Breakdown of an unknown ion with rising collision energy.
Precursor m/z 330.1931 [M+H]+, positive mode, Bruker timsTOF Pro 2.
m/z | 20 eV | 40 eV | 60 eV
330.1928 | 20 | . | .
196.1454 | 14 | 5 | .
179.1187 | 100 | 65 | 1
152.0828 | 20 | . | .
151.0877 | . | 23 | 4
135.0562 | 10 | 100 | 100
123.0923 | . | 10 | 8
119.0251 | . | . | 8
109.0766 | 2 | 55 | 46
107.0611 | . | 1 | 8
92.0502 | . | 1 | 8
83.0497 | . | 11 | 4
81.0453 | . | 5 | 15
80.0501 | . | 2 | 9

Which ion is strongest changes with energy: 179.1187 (C10H15N2O+) at the low end, 135.0562 (C7H7N2O+) at the high end.
1. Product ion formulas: 196.1454 C10H18N3O+, 179.1187 C10H15N2O+, 152.0828 C7H10N3O+, 151.0877 C8H11N2O+, 135.0562 C7H7N2O+, 123.0923 C7H11N2+, 109.0766 C6H9N2+, 83.0497 C5H7O+
2. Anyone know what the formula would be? C17H23N5O2
3. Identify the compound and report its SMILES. CCn1cc(C2OCCCC2NC(=O)Nc2ccc(C)nc2)cn1
